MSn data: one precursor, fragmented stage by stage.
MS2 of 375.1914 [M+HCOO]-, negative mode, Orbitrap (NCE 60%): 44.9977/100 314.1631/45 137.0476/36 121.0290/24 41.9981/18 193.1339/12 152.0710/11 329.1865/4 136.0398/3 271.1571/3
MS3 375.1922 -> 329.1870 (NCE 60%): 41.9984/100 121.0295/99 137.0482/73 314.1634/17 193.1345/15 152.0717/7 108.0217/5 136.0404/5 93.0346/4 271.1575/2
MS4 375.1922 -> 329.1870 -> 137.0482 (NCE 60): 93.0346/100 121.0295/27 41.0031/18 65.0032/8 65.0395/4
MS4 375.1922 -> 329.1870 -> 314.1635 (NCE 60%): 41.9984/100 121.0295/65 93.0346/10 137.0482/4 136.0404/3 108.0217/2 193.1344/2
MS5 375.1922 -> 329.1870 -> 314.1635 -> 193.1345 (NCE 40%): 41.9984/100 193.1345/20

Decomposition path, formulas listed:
C20H27N2O5- -(CH2O2)-> C19H25N2O3- -(C12H18NO)-> C7H7NO2-
C20H27N2O5- -(CH2O2)-> C19H25N2O3- -(CH3)-> C18H22N2O3- -(C7H5O2)-> C11H17N2O-
Formula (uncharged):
C19H26N2O3
Give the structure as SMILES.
COc1ccc(CNC(=O)NC23CC4CC(CC(C4)C2)C3)cc1O
